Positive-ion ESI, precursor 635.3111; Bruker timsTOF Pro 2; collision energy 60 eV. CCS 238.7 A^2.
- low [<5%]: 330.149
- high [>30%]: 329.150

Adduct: [2M+Na]+
Formula: C13H26N2O4S
